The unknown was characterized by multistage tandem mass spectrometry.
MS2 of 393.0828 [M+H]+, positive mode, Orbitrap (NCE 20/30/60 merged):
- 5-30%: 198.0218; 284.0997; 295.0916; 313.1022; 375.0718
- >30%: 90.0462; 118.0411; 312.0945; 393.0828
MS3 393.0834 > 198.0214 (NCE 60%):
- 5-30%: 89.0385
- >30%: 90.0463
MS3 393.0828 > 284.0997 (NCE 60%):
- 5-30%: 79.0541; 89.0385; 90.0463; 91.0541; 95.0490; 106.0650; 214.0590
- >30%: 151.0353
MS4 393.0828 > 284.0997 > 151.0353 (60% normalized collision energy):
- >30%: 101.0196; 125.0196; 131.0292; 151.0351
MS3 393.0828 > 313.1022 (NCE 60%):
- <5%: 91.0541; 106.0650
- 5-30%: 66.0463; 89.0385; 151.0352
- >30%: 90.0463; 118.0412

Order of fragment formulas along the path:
C17H15F2N4O3S+ -(C9H7F2N3)-> C8H8NO3S+
C17H15F2N4O3S+ -(CH3NO3S)-> C16H12F2N3+
C17H15F2N4O3S+ -(H2NO2S)-> C17H13F2N3O+
{"formula": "C17H14F2N4O3S", "smiles": "NS(=O)(=O)Cc1ccc(C(=O)Nc2cc(-c3cc(F)cc(F)c3)[nH]n2)cc1"}
